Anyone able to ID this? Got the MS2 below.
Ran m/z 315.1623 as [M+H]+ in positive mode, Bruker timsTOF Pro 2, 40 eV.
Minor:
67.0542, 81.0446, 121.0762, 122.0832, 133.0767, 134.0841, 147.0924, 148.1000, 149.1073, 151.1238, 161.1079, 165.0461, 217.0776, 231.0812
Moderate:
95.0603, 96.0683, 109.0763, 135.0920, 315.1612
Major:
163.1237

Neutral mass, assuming [M+H]+: 315.1623 - 1.0073 = 314.1550 Da.
Note: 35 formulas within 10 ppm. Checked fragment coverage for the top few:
C19H23ClN2 +0.1 ppm, 100%
C17H19FN4O +2.3 ppm, 99%
C20H18N4 +6.0 ppm, 100%
Equal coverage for C17H19FN4O and C20H18N4 in the MS/MS; the formula we report is C17H19FN4O (+2.3 ppm, RDBE 10).
Fragment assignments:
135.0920 C8H11N2+, loss of C9H9FN2O
109.0763 C6H9N2+, loss of C11H11FN2O
96.0683 C5H8N2+, loss of C12H12FN2O
95.0603 C5H7N2+, loss of C12H13FN2O
Our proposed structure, Cn1ccnc1CC1CCN(c2nc3cc(F)ccc3o2)CC1, matches the formula C17H19FN4O.
